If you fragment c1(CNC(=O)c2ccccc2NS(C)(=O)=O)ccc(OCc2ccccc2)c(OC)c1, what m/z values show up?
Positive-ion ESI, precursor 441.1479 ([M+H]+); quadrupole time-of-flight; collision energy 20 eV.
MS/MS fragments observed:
mass  RelativeIntensity [%]  Annotation
91.054  12  C7H7+
137.060  10  C8H9O2+
167.086  21  C13H11+
195.081  34  C14H11O+
198.022  31  C8H8NO3S+
215.049  4
226.110  3
227.049  29
227.107  100  C15H15O2+
288.069  21  C15H14NO3S+
305.095  32  C15H17N2O3S+
307.094  3
